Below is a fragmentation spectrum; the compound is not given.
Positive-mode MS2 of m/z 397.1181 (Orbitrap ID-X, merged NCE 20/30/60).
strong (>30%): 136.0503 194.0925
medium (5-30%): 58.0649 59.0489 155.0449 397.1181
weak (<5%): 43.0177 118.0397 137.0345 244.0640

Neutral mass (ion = [M+H]+): 397.1181 - 1.0073 = 396.1108 Da.
5 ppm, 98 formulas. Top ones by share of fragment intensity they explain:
C14H14F2N8O4 +0.5 ppm, 100%
C16H20N4O6S +1.2 ppm, 100%
C19H17ClN6O2 +1.7 ppm, 100%
Explained-intensity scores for C19H17ClN6O2 and C14H14F2N8O4 are indistinguishable; the molecular formula is C19H17ClN6O2 (+1.7 ppm, RDBE 14).
Annotated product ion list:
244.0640 C13H11ClN3+, loss of C6H7N3O2
194.0925 C9H12N3O2+, loss of C10H6ClN3
136.0503 C6H6N3O+, loss of C13H12ClN3O
58.0649 C3H8N+, loss of C16H10ClN5O2
43.0177 C2H3O+, loss of C17H15ClN6O
Rough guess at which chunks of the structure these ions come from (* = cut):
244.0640 *C(C)Cn1ccc(-c2ccc(C#N)c(Cl)c2)n1
194.0925 *CC(C)NC(=O)c1cc(C(C)=O)n[nH]1
136.0503 *c1cc(C(=O)NC(*)C)[nH]n1
58.0649 *CC(C)N*
Formula C19H17ClN6O2 - structure C(#N)c1ccc(-c2ccn(CC(C)NC(=O)c3cc(C(C)=O)n[nH]3)n2)cc1Cl.
